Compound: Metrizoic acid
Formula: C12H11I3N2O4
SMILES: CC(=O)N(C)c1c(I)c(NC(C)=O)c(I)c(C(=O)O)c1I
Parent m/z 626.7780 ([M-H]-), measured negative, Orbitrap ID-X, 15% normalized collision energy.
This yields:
126.9046 100
412.8631 5
454.8740 11
540.7766 7
